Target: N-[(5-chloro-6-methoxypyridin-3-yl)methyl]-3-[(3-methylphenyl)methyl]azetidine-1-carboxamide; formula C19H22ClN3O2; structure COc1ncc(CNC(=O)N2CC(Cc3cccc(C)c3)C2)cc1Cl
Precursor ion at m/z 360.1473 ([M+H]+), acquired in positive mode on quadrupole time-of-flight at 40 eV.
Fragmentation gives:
major (> 30 %): m/z 143.086, 145.102, 156.022
moderate (5–30 %): m/z 87.000, 105.071, 114.995, 128.027, 130.078, 144.022, 199.027
CCS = 187.2
